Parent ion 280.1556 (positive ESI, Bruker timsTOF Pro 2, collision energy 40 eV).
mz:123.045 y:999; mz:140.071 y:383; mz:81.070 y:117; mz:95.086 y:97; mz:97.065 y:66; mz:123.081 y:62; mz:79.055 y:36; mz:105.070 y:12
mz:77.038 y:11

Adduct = [M+H]+
Candidate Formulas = C16H17N5 (-0.3 ppm), C13H26FNS2 (-2.7 ppm), C15H21NO4 (+4.5 ppm), C13H23F2NOS (+5.3 ppm), C10H19F2N5O2 (-8.4 ppm); 14 CHNOPSFCl formulas within 10 ppm
Formula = C15H21NO4
Smiles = CCc1ccc(C(=O)NC2(CC(=O)O)CCCCC2)o1
Name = 2-[1-(5-ethylfuran-2-amido)cyclohexyl]acetic acid
